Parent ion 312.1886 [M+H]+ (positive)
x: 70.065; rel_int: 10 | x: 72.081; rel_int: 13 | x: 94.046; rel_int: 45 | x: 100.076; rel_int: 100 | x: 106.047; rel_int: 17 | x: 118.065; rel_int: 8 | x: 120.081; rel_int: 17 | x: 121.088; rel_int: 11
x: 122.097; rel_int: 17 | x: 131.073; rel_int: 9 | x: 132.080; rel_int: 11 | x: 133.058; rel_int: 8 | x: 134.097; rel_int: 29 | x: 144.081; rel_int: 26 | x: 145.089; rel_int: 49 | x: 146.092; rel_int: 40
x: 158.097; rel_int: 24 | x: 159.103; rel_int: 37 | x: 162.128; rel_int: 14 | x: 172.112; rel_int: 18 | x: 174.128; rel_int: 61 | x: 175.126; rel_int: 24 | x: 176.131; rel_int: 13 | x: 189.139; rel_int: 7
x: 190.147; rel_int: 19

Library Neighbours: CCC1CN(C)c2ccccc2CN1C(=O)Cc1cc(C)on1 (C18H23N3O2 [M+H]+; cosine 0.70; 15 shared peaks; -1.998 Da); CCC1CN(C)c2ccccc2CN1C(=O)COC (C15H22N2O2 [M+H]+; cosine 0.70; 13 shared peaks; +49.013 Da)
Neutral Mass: 311.1809
Candidate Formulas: C16H23F2N3O (+1.3 ppm), C15H28ClF2NO (-4.6 ppm), C12H30N3O2PS (+5.4 ppm); 18 CHNOPSFCl formulas within 10 ppm
Formula: C16H23F2N3O
Fragments: 175.126 C8H16FN2O+, 159.103 C11H13N+, 158.097 C11H12N+, 145.089 C10H11N+, 144.081 C10H10N+, 134.097 C9H12N+, 100.076 C5H10NO+, 94.046 C3H6F2N+
Smiles: CCC1CN(C)c2ccccc2CN1C(=O)C(N)CC(F)F
Instrument: Bruker timsTOF Pro 2
Collision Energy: 40 eV
Ccs: 167.4
